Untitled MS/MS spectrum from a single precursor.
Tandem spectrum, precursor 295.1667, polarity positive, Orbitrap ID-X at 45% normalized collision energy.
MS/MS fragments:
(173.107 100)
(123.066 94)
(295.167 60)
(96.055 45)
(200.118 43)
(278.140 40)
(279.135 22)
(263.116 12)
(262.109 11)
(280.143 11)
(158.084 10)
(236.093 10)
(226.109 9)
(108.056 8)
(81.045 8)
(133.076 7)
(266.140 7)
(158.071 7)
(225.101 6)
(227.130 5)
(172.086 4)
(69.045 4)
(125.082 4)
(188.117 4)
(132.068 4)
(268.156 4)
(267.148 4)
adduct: [M+H]+
neutral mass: 294.1593
neutral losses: H3N (ammonia) to 278.140
formula: C16H18N6
smiles: CC(C)c1ccc2ncnc(NCc3nccc(N)n3)c2c1
